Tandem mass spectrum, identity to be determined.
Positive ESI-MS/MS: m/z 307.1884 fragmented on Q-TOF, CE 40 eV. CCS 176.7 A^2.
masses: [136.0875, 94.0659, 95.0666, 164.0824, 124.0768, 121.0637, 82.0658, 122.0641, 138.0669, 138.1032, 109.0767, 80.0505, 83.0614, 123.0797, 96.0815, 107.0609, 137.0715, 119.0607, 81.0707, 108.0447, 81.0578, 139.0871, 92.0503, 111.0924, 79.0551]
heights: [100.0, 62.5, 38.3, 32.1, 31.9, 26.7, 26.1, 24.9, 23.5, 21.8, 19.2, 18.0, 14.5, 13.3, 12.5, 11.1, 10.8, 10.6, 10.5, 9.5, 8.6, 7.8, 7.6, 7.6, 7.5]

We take [M+H]+, so the intact neutral weighs 307.1884 - 1.0073 = 306.1811 Da.
Searched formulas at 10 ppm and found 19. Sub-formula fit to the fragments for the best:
C11H23FN6O3 -1.4 ppm, 52%
C14H22N6O2 +2.3 ppm, 89%
C11H26N6O2S -8.7 ppm, 51%
C9H20F2N10 -9.5 ppm, 66%
m/z 124.0768 fits C14H22N6O2 (as C7H10NO+) and rules out C9H20F2N10.
Preferred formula C14H22N6O2 -- +2.3 ppm, RDBE 7, strongest fragment support.
Going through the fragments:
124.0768 C7H10NO+, loss of C7H13N5O
121.0637 C8H9O+, loss of C6H14N6O
109.0767 C6H9N2+, loss of C8H14N4O2
94.0659 C6H8N+, loss of C8H15N5O2
82.0658 C5H8N+, loss of C9H15N5O2
All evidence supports C14H22N6O2 with the connectivity CC1=C(C(=O)NCC2CCCOC2)C(C)n2nnnc2N1C.
